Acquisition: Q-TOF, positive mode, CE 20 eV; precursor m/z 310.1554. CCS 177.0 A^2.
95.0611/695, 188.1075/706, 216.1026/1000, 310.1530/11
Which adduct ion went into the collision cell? [M+H]+. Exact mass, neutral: 309.1477. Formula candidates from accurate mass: C11H19N9S (-0.9 ppm), C18H19N3O2 (+1.3 ppm), C13H22F3N3S (-1.7 ppm), C16H24NO3P (-4.1 ppm), C17H24ClNO2 (-4.6 ppm); 27 CHNOPSFCl formulas within 10 ppm. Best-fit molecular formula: C18H19N3O2. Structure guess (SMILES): O=C(Nc1ccncc1)C(c1ccccc1)N1CCCCC1=O.
